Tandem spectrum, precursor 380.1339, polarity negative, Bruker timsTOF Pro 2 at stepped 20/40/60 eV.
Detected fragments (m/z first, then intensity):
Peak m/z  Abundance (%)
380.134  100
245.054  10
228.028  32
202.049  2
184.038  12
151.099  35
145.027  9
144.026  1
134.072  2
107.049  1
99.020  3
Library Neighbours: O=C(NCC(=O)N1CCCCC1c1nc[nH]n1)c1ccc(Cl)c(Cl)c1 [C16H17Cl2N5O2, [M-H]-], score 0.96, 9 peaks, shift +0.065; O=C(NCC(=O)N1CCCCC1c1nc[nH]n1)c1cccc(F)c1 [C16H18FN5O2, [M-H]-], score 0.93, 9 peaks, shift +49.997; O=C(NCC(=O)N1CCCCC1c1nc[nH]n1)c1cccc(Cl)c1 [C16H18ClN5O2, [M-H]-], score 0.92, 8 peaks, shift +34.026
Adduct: [M-H]-
Neutral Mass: 381.1413
Formula: C17H18F3N5O2
Precursor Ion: C17H17F3N5O2-
Fragments: 245.054 C10H8F3N2O2-; 228.028 C10H5F3NO2-; 184.038 C9H5F3N-; 151.099 C7H11N4-; 145.027 C7H4F3-
Smiles: O=C(NCC(=O)N1CCCCC1c1nc[nH]n1)c1ccc(C(F)(F)F)cc1
Name: N-{2-oxo-2-[2-(1H-1,2,4-triazol-3-yl)piperidin-1-yl]ethyl}-4-(trifluoromethyl)benzamide
